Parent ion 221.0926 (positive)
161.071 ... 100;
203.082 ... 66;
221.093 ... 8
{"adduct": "[M+H]+", "formula": "C11H12N2O3", "fragments": "203.082 C11H11N2O2+, 161.071 C9H9N2O+", "neutral_losses": "H2O (water) to 203.082, C2H4O2 (acetic acid) to 161.071", "groups": "carboxylic acid; benzene ring; imidazole", "smiles": "Cn1c(=O)n(CCC(=O)O)c2ccccc21", "instrument": "Orbitrap ID-X", "collision_energy": "NCE 20%"}
